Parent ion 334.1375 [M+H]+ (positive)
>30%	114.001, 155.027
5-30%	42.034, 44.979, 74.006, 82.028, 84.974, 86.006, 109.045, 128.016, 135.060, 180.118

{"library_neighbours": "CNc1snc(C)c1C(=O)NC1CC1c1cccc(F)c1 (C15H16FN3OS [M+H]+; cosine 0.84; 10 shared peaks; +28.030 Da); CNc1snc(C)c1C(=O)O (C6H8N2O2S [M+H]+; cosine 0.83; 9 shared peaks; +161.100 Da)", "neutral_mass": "333.1311", "candidate_formulas": "C11H23Cl2F2N5 (+1.1 ppm), C17H20FN3OS (-2.7 ppm), C9H22ClF2N7S (-3.5 ppm), C13H23ClF3NO3 (-4.9 ppm); 27 CHNOPSFCl formulas within 5 ppm", "formula": "C17H20FN3OS", "smiles": "CNc1snc(C)c1C(=O)N1CCC(Cc2ccc(F)cc2)C1", "instrument": "Orbitrap ID-X", "collision_energy": "NCE 60%"}
